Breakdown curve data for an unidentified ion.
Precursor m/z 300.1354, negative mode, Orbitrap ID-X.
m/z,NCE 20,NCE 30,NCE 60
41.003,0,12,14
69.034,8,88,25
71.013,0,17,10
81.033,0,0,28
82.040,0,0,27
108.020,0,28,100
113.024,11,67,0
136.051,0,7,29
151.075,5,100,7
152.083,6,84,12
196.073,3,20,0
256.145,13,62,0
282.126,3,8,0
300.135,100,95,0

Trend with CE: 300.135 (C16H18N3O3-) dominant early, 108.020 (C4H2N3O-) dominant late.
Precursor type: [M-H]-
What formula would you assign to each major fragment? 256.145 C15H18N3O-; 196.073 C8H10N3O3-; 152.083 C7H10N3O-; 151.075 C7H9N3O-; 136.051 C6H6N3O-; 113.024 C5H5O3-; 108.020 C4H2N3O-; 82.040 C3H4N3-
What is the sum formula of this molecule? C16H19N3O3
Structure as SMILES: Cc1ccccc1Cn1ccc(NC(=O)CCCC(=O)O)n1
